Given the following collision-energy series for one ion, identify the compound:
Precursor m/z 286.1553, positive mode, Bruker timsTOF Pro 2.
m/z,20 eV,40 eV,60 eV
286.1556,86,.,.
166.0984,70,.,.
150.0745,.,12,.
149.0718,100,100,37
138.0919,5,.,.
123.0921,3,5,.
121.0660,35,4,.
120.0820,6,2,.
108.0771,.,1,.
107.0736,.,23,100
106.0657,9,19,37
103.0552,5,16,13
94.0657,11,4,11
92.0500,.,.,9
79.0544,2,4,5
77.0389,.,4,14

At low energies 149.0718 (C8H9N2O+) dominates the spectrum; 107.0736 (C7H9N+) does so at high energies.
Precursor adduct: [M+H]+. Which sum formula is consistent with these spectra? C16H19N3O2. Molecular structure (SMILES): Cc1ccc(CNC(=O)NC(CO)c2ccccc2)cn1.
